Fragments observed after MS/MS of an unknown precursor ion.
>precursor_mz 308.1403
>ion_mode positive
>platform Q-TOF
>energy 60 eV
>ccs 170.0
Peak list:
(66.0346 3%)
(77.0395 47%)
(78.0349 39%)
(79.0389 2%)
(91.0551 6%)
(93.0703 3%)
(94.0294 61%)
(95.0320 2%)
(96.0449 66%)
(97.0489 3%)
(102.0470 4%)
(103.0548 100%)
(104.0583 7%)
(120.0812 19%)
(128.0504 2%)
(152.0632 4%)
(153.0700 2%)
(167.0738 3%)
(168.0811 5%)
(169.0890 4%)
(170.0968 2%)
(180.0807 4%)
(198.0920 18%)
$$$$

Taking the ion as [M+H]+, the neutral mass is 308.1403 - 1.0073 = 307.1330 Da.
Entry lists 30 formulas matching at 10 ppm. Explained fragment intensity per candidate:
C9H19FN7O2P +2.7 ppm, 99%
C18H17N3O2 +3.1 ppm, 99%
C8H15F2N9O2 +4.4 ppm, 99%
C15H21N3O2S -7.9 ppm, 99%
Candidate C18H17N3O2 preferred (+3.1 ppm, RDBE 12); candidates such as C8H15F2N9O2 achieve the same coverage only with more heteroatom kinds.
Identify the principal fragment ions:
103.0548 C8H7+, loss of C10H11N3O2
96.0449 C5H6NO+, loss of C13H12N2O
94.0294 C5H4NO+, loss of C13H14N2O
78.0349 C5H4N+, loss of C13H14N2O2
77.0395 C6H5+, loss of C12H13N3O2; phenyl
Substructures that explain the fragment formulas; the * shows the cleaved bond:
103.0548 *CC(*)c1ccccc1
77.0395 *c1ccccc1
These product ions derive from c1ccn(CC(NC(=O)c2ccc[nH]2)c2ccccc2)c(=O)c1, molecular formula C18H17N3O2.
